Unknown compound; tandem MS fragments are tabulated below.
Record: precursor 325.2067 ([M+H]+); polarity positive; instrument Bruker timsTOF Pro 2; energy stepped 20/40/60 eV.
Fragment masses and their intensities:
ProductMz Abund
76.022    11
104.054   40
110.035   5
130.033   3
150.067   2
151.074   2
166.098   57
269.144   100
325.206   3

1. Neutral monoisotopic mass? 324.1984
2. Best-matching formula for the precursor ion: C16H29N4OS+
3. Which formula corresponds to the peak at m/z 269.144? C12H21N4OS+
4. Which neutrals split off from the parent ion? C4H8 (butene) to 269.144
5. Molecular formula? C16H28N4OS
6. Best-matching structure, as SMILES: c1(NC(=O)N2CCSCC2)cc(C(C)(C)C)nn1C(C)(C)C
